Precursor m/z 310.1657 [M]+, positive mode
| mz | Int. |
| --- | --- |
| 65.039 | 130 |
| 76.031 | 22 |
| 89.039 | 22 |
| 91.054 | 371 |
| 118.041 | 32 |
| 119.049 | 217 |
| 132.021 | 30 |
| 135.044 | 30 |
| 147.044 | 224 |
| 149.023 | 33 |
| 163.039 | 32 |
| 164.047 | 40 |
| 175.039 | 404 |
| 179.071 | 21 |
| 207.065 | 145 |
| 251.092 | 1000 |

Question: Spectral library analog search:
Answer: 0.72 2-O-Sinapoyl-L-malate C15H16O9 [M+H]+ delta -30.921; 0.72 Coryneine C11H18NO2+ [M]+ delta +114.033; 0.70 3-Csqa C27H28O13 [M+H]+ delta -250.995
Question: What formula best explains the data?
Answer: C16H24NO5+
Question: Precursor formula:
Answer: C16H24NO5+
Question: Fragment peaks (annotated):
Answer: 251.092 C13H15O5+; 175.039 C10H7O3+; 147.044 C9H7O2+; 119.049 C8H7O+; 91.054 C7H7+
Question: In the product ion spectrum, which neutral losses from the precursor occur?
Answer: C3H9N (trimethylamine) to 251.092
Question: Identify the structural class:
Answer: Hydroxycinnamic acids and derivatives
Question: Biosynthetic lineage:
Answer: Shikimates and Phenylpropanoids; Phenylpropanoids (C6-C3); Cinnamic acids and derivatives
Question: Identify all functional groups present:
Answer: ester; phenol; methoxy; quaternary ammonium; benzene ring
Question: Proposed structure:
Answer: c1(OC)cc(C=CC(=O)OCC[N+](C)(C)C)cc(OC)c1O
Question: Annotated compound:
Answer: sinapine iodide
Question: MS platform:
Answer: Orbitrap ID-X, MSn scans merged into one pseudo-MS2
Question: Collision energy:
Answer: stepped or merged NCE 20/30/40/60
